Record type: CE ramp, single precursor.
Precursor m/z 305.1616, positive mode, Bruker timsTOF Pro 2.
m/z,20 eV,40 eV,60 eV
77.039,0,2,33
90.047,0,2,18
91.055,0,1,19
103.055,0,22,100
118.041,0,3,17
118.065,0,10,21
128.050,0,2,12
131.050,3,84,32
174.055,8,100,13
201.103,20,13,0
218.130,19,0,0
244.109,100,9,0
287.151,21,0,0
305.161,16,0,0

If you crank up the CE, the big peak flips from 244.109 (C13H14N3O2+) to 103.055 (C8H7+).
adduct	[M+H]+
formula	C15H20N4O3
smiles	CCc1noc(-c2ccc(CCNC(=O)NCCO)cc2)n1
